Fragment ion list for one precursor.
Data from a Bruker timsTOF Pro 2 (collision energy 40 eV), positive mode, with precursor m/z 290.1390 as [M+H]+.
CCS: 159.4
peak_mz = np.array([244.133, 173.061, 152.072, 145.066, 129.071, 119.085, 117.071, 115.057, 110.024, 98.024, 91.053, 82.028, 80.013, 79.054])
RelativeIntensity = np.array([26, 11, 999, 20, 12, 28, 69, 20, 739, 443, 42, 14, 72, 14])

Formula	C16H19NO4
Smiles	CC(C)C(C(=O)O)N1C(=O)C2C3C=CC(C4CC34)C2C1=O
